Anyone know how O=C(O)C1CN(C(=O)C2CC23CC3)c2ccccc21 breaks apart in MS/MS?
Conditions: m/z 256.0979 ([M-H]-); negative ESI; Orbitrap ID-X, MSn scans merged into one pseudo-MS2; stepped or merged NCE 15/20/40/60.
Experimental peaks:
dominant (> 30 %)	172.0764 [C11H10NO-] 212.1074 [C14H14NO-]
intermediate (5–30 %)	41.9983 [CNO-] 93.0345 [C6H5O-] 116.0504 [C8H6N-] 118.0661 [C8H8N-] 142.0660 [C10H8N-] 154.0659 [C11H8N-]
minor (≤ 5 %)	41.0031 [C2HO-] 144.0452 [C9H6NO-] 153.0581 [C11H7N-]
